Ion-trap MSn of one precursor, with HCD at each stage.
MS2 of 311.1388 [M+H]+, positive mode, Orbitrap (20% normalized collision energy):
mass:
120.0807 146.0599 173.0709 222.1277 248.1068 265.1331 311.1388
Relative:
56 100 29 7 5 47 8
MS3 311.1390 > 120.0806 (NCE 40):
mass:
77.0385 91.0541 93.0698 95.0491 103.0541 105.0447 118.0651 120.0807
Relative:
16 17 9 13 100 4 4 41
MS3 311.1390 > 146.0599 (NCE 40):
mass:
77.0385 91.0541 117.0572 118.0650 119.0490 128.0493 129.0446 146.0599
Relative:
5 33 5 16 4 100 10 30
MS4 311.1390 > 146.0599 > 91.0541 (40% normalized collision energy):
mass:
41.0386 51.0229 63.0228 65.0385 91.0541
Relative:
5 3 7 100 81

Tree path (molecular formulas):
C18H19N2O3+ -(C10H9NO3)-> C8H10N+
C18H19N2O3+ -(C9H11NO2)-> C9H8NO+ -(C2HNO)-> C7H7+
formula	C18H18N2O3
smiles	O=C(O)C(Cc1ccccc1)NC(=O)N1CCc2ccccc21
